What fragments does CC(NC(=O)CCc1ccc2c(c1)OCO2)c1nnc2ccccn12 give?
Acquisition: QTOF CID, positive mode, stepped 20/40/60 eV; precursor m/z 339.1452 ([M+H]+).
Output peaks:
MAJOR [over 30%]: 120.0561 146.0718 339.1455. MODERATE [5 to 30%]: 93.0451 135.0447 163.0983. MINOR [up to 5%]: 78.0339.
